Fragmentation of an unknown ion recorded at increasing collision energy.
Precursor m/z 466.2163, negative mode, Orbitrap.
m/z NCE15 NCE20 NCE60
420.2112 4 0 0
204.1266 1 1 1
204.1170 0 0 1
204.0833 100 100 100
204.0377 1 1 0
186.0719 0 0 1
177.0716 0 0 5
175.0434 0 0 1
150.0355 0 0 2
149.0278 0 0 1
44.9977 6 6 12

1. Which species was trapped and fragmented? [M+HCOO]-
2. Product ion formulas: 204.0833 C12H11FNO-
3. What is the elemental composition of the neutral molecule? C22H29F2N3O3
4. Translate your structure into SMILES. O=C1CC(NC(=O)C2(c3ccc(F)cc3F)CCCC2)CN1CCN1CCOCC1
